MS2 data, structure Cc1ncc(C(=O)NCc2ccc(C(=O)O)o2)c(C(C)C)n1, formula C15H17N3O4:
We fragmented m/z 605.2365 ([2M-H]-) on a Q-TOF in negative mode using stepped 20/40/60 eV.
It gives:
intense, over 30%: 302.115 [C15H16N3O4-]	258.125 [C14H16N3O2-]	178.099 [C9H12N3O-]
moderate, 5 to 30%: 214.062 [C11H8N3O2-]	135.093 [C8H11N2-]
faint, up to 5%: 230.129 [C13H16N3O-]	214.135 [C13H16N3-]	96.045 [C5H6NO-]
Collision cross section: 251.0
